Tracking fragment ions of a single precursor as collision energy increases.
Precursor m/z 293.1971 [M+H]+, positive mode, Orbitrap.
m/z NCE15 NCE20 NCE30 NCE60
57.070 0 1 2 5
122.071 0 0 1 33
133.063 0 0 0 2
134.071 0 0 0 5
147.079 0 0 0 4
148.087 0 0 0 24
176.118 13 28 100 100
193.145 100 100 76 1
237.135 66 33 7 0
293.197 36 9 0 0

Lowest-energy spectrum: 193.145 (C10H17N4+) on top. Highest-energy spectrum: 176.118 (C10H14N3+) on top.
1. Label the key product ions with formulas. 237.135 C11H17N4O2+; 193.145 C10H17N4+; 176.118 C10H14N3+; 148.087 C8H10N3+; 122.071 C6H8N3+
2. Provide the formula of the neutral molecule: C15H24N4O2
3. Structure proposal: CC(C)(C)OC(=O)NC1CCCN(c2ncccc2N)C1
